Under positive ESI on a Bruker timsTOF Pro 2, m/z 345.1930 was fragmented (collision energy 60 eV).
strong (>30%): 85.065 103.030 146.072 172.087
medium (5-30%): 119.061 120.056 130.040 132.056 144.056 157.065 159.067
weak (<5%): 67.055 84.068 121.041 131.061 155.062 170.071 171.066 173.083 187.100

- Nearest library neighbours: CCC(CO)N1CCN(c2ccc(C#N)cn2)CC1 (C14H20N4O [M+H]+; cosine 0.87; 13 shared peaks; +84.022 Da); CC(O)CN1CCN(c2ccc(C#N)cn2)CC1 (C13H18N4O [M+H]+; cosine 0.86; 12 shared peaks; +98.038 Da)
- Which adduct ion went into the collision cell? [M+H]+
- Monoisotopic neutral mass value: 344.1848
- Possible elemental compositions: C16H29N2O4P (-2.2 ppm), C18H24N4O3 (+2.6 ppm), C14H28F3N2O2P (+4.9 ppm), C23H24N2O (-9.1 ppm); 42 CHNOPSFCl formulas within 10 ppm
- Best-fit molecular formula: C18H24N4O3
- Write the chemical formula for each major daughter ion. 172.087 C10H10N3+; 146.072 C8H8N3+; 144.056 C8H6N3+; 132.056 C7H6N3+; 120.056 C6H6N3+; 119.061 C7H7N2+; 103.030 C6H3N2+; 85.065 C5H9O+
- Exam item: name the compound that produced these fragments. 2-(4-{2-[(oxolan-2-yl)methoxy]propanoyl}piperazin-1-yl)pyridine-4-carbonitrile
- Structure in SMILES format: CC(OCC1CCCO1)C(=O)N1CCN(c2cc(C#N)ccn2)CC1
